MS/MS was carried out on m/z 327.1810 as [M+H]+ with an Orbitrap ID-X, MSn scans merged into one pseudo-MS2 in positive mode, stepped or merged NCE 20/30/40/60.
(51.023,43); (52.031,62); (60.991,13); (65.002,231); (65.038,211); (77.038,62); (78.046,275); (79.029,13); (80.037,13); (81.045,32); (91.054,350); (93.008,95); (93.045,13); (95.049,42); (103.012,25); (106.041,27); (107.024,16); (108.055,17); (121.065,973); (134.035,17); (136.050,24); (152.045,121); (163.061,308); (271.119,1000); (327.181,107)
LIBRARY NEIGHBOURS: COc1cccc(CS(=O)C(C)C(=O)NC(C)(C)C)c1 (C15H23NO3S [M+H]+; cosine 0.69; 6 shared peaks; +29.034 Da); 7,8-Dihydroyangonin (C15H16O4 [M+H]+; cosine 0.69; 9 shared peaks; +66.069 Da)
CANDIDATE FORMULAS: C18H22N4O2 (-1.7 ppm), C13H22F4N4O (+2.3 ppm), C11H27FN6S2 (+4.5 ppm); 17 CHNOPSFCl formulas within 5 ppm
FORMULA: C18H22N4O2
PRECURSOR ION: C18H23N4O2+
FRAGMENTS: 271.119 C14H15N4O2+; 163.061 C7H7N4O+; 121.065 C8H9O+; 95.049 C6H7O+; 91.054 C7H7+; 78.046 C6H6+; 77.038 C6H5+; 65.038 C5H5+
GROUPS: methoxy; benzene ring; pyrazole
SMILES: COc1cccc(Cn2nc(C)c3cnn(C(C)(C)C)c3c2=O)c1
